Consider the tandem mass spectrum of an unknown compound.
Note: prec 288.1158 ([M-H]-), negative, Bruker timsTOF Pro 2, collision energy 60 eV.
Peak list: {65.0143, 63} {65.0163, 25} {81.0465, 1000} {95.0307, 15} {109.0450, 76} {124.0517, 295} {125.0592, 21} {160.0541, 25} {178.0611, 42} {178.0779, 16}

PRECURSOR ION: C15H15FN3O2-
FORMULA: C15H16FN3O2
NAME: 3-(3-fluorophenyl)-2-methyl-N-(6-methyl-2-oxo-1,2-dihydropyrimidin-4-yl)propanamide
SMILES: Cc1cc(NC(=O)C(C)Cc2cccc(F)c2)nc(=O)[nH]1
